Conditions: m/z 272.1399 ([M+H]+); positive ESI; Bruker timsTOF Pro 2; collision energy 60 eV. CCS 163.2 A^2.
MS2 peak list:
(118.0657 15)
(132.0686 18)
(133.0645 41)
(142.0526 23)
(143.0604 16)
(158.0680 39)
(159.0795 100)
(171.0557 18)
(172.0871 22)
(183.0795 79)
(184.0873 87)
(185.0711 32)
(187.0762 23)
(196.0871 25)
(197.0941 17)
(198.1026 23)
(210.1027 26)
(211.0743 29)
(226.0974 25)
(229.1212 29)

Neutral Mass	271.1321
Formula	C15H17N3O2
Rdbe	9
Groups	methoxy; benzene ring; pyrimidine
Smiles	COc1ccc(-c2ccnc(NC3CCOC3)n2)cc1
Name	4-(4-methoxyphenyl)-N-[(3R)-oxolan-3-yl]pyrimidin-2-amine
